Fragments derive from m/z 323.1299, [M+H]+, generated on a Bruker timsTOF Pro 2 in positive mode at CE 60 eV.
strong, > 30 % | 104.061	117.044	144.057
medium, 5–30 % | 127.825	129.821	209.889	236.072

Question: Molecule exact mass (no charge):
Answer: 322.1230
Question: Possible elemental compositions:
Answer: C18H15FN4O (-1.1 ppm), C8H21F3N6S2 (+1.6 ppm), C8H21F2N4O5P (+2.7 ppm), C10H22N6O2S2 (-6.0 ppm), C10H14N10O3 (-7.5 ppm); 53 CHNOPSFCl formulas within 10 ppm
Question: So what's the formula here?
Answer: C18H15FN4O
Question: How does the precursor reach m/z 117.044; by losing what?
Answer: C11H11FN2O
Question: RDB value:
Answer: 13
Question: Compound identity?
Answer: 3-{[(6-fluoro-3,4-dihydro-2H-1-benzopyran-4-yl)amino]methyl}imidazo[1,2-a]pyridine-6-carbonitrile
Question: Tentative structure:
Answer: N#Cc1ccc2ncc(CNC3CCOc4ccc(F)cc43)n2c1
